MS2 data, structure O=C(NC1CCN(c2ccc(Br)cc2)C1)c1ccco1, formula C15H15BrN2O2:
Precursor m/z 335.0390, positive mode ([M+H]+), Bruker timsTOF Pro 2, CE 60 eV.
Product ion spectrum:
95.013 <100>
154.950 <69>
130.066 <39>
144.081 <37>
181.960 <34>
117.058 <31>
104.050 <22>
143.073 <20>
145.089 <16>
105.057 <13>
182.958 <10>
Ion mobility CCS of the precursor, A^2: 168.7
